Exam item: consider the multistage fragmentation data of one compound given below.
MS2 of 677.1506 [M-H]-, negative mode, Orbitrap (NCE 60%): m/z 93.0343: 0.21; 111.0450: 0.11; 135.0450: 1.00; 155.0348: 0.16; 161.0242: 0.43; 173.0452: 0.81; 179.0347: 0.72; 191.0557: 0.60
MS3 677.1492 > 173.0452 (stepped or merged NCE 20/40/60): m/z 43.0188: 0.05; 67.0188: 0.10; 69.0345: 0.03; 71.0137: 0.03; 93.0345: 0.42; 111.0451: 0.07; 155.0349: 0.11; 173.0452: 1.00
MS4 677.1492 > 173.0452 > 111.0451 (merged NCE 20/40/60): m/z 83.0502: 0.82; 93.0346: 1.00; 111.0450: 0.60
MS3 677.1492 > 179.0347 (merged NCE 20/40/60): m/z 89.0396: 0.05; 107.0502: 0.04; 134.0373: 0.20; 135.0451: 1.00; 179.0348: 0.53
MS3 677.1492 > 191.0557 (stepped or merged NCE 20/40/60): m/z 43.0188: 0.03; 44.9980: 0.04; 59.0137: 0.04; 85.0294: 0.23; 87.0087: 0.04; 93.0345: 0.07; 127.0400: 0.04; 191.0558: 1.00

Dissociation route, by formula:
C34H29O15- -(C27H20O10)-> C7H9O5- -(CH2O3)-> C6H7O2-
C34H29O15- -(C25H22O11)-> C9H7O4-
Suggest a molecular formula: C34H30O15. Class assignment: Alcohols and polyols. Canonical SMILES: O=C(C=Cc1ccc(O)c(O)c1)OC1CC(O)(C(=O)O)CC(OC(=O)C=Cc2ccc(O)c(O)c2)C1OC(=O)C=Cc1ccc(O)c(O)c1. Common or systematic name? 3,4,5-tricaffeoylquinic acid.
